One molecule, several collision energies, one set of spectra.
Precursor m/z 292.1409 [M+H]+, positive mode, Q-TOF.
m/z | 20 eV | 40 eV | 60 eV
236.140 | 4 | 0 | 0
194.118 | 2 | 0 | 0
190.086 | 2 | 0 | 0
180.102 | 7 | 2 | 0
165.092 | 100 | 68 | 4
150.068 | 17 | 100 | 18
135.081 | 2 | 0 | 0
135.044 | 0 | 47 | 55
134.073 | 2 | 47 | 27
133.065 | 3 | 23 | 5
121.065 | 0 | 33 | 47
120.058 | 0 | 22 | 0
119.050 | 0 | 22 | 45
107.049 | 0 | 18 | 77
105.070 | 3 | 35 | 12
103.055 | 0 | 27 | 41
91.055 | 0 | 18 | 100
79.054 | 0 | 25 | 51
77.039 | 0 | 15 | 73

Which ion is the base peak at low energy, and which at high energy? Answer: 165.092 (C10H13O2+) and 91.055 (C7H7+), respectively.
FRAGMENTS: 165.092 C10H13O2+, 135.044 C8H7O2+, 133.065 C9H9O+, 121.065 C8H9O+, 119.050 C8H7O+, 107.049 C7H7O+, 105.070 C8H9+, 103.055 C8H7+
FORMULA: C13H17N5O3
SMILES: COc1ccc(CCNC(=O)Cn2cnnn2)cc1OC
